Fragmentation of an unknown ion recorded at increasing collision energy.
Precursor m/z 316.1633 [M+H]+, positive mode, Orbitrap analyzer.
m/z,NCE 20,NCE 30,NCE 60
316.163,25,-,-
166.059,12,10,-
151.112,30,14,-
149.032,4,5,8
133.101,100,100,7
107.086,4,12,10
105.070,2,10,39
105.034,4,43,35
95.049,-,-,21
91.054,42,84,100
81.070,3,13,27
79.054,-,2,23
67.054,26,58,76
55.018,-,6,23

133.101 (C10H13+) is most intense at low collision energy but is overtaken by 91.054 (C7H7+) at high collision energy.
Fragments: 166.059 C5H7F3N3+; 151.112 C10H15O+; 133.101 C10H13+; 107.086 C8H11+; 105.070 C8H9+; 105.034 C7H5O+; 95.049 C6H7O+; 91.054 C7H7+
Formula: C15H20F3N3O
Smiles: C1(C(=O)NCc2ncc(C(F)(F)F)[nH]2)CC1C1CCCCC1
